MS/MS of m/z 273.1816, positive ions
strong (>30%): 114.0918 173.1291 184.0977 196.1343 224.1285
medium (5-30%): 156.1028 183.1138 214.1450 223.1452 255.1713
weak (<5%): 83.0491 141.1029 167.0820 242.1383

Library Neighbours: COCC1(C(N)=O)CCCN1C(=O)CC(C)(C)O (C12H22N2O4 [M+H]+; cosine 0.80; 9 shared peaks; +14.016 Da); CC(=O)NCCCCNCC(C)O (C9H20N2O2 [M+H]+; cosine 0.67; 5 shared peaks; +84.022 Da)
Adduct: [M+H]+
Neutral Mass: 272.1736
Candidate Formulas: C13H24N2O4 (+2.6 ppm), C16H23F3 (-3.2 ppm), C11H21FN6O (-6.5 ppm), C13H25ClN4 (-9.0 ppm); 7 CHNOPSFCl formulas within 10 ppm
Formula: C13H24N2O4
Smiles: CNC(=O)C1(COC)CCCN1C(=O)CC(C)(C)O
Instrument: Bruker timsTOF Pro 2
Collision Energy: 20 eV
Ccs: 158.4
